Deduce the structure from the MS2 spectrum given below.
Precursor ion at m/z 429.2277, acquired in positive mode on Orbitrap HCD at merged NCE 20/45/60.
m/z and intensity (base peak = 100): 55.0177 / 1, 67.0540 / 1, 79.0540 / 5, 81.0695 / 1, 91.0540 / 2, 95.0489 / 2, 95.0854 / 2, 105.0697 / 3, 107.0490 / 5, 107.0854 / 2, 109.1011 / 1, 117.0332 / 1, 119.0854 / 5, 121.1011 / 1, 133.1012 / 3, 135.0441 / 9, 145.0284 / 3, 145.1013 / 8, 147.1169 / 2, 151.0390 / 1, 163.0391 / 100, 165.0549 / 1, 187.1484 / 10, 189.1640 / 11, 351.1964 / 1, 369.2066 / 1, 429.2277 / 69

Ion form [M+H-H2O]+; neutral M computed as 429.2277 + 17.0033 = 446.2310.
5 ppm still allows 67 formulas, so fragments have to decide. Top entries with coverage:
C16H36F2N6O2S2 +0.1 ppm, 67%
C18H34N6O5S -0.3 ppm, 100%
C25H34O7 +1.2 ppm, 100%
C22H35FO8 -1.4 ppm, 98%
C23H36F2O4S +1.7 ppm, 99%
Tied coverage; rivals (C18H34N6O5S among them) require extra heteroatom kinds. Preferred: C25H34O7, +1.2 ppm, RDBE 9.
Going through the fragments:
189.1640 C14H21+, loss of C11H12O6
187.1484 C14H19+, loss of C11H14O6
163.0391 C9H7O3+, loss of C16H26O3
145.1013 C11H13+, loss of C14H20O6
135.0441 C8H7O2+, loss of C17H26O4
Q: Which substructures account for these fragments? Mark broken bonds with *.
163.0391 *Cc1c(O)cc(CO)c(C=O)c1*
What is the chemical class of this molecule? Organoheterocyclic compounds / Benzofurans
Annotation: CC(=O)OC1C(O)CC2(C)C(CCC(C)C23Cc2c(O)cc(CO)c(C=O)c2O3)C1(C)C, C25H34O7
